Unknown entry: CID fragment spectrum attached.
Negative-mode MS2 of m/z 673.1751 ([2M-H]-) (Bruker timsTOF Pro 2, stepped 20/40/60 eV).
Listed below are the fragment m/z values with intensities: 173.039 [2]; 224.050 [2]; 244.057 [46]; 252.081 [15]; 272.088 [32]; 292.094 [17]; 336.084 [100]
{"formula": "C12H17F2N3O4S", "smiles": "CCn1cc(S(=O)(=O)N2CCC(F)(F)C(C(=O)O)C2)nc1C"}
